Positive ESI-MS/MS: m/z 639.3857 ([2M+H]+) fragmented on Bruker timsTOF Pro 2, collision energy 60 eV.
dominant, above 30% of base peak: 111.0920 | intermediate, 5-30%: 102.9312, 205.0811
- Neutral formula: C17H25N3O3
- DBE: 7
- Notes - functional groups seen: lactam, urea, benzene ring
- Give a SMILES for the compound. c1(C)cccc(OCC(C)NC(=O)NC2C(=O)NCCC2C)c1
